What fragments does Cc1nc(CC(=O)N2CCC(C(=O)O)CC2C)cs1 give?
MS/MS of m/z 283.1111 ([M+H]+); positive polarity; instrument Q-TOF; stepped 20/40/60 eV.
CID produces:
m/z 283.1121 1000, 112.0221 723, 144.1024 581, 126.0918 296, 70.9958 193, 98.0972 80.
Ion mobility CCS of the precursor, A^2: 166.5
